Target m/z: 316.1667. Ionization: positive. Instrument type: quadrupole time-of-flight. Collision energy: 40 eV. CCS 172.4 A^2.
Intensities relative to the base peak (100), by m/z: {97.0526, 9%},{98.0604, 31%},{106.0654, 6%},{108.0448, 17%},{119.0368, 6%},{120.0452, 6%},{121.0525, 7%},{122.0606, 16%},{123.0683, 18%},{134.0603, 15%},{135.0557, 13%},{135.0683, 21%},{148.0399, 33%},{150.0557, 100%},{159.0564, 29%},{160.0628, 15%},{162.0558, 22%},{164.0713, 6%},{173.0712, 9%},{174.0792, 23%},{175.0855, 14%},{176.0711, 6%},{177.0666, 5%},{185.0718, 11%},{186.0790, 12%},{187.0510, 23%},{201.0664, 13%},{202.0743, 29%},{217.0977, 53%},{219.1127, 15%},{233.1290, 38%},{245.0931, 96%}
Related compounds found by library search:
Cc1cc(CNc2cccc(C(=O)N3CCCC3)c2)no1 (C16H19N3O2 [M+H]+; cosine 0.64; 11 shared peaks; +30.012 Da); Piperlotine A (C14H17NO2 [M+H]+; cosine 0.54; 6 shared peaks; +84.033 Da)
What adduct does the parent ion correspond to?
[M+H]+
Formula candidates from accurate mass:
C14H22FN3O4 (0.0 ppm), C17H21N3O3 (+3.6 ppm), C11H23F2N3O5 (-3.7 ppm), C13H25F3NO2P (+6.1 ppm), C14H25N3O3S (-7.1 ppm); 33 CHNOPSFCl formulas within 10 ppm
Top-ranked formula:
C17H21N3O3
Neutral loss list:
C4H9N (pyrrolidine) to 245.0931
Resolved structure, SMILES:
COc1ccc(C(=O)N2CCCC2)cc1NCc1cc(C)on1
